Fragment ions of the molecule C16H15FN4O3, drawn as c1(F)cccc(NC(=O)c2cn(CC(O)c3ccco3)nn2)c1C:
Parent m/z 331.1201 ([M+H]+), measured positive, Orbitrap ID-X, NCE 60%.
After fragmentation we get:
{x=65.0382 y=0.710 (C5H5+) | x=66.0461 y=0.249 | x=67.0539 y=0.797 (C5H7+) | x=79.0538 y=0.230 (C6H7+) | x=81.0331 y=0.331 (C5H5O+) | x=82.0648 y=0.764 | x=83.0488 y=0.338 (C5H7O+) | x=92.0491 y=0.251 (C6H6N+) | x=94.0410 y=0.947 | x=95.0488 y=0.443 (C6H7O+) | x=110.0597 y=0.451 | x=120.0441 y=0.576 (C7H6NO+) | x=126.0711 y=0.344 (C7H9FN+) | x=136.0556 y=0.529 (C8H7FN+) | x=148.0555 y=0.416 | x=164.0506 y=1.000}
